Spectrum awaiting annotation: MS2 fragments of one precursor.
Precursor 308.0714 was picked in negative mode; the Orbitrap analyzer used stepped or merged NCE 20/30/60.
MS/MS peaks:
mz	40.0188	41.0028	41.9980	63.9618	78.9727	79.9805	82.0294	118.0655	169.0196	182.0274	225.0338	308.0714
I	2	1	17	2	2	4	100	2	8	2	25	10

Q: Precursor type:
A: [M-H]-
Q: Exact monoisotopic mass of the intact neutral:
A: 309.0783
Q: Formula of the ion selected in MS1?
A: C13H14N3O4S-
Q: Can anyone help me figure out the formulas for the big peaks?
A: 225.0338 C9H9N2O3S-; 169.0196 C7H7NO2S-; 82.0294 C4H4NO-; 79.9805 H2NO2S-; 41.9980 CNO-
Q: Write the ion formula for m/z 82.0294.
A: C4H4NO-
Q: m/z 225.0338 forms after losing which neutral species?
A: C4H5NO
Q: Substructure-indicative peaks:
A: 41.9980 = cyanate
Q: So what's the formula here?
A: C13H15N3O4S
Q: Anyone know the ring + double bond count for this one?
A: 8
Q: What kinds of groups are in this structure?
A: amide, sulfonamide, benzene ring
Q: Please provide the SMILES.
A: Cc1cc(C(=O)NCCc2ccc(S(N)(=O)=O)cc2)no1
